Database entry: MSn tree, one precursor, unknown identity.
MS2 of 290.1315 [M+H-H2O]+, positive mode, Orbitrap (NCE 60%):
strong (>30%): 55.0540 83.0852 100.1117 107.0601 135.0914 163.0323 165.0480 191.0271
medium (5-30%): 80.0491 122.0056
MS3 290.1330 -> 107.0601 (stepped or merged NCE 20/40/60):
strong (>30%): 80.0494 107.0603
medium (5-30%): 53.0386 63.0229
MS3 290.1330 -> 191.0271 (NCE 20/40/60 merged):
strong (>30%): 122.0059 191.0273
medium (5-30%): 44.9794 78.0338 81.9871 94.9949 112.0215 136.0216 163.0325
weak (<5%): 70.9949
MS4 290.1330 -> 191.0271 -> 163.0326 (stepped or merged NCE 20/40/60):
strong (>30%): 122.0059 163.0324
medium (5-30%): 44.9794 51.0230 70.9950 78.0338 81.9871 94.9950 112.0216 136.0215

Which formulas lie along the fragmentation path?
C15H20N3OS+ -(C6H13N)-> C9H7N2OS+ -(CO)-> C8H7N2S+
formula	C15H21N3O2S
smiles	Cc1nc(-c2c[nH]c(C(=O)NC(C)(C)C(C)(C)O)c2)cs1
